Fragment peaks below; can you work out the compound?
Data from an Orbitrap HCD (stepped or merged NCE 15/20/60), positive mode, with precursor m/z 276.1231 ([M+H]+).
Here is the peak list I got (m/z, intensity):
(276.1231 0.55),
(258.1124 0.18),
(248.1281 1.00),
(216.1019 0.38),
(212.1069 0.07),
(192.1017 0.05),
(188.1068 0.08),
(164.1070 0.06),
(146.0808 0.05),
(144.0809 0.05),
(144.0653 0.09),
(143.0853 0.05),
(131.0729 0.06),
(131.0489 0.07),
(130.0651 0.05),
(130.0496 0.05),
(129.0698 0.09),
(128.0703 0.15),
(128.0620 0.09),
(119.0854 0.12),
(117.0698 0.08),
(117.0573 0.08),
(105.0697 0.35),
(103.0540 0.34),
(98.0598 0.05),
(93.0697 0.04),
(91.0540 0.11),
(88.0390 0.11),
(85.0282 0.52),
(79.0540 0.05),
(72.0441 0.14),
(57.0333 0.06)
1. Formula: C15H17NO4
2. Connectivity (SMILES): O=C(O)CC1CN(C(=O)C2Cc3ccccc32)CCO1
